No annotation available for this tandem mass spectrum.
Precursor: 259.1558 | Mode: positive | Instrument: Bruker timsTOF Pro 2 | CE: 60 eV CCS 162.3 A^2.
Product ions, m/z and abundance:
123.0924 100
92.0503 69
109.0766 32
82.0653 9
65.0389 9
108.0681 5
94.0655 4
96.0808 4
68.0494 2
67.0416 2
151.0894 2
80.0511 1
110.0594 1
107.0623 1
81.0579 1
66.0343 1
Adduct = [M+H]+
Precursor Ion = C14H19N4O+
Fragments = 123.0924 C7H11N2+, 109.0766 C6H9N2+, 92.0503 C6H6N+
Formula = C14H18N4O
Smiles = Cc1ccnc(NC(=O)Cc2c(C)nn(C)c2C)c1
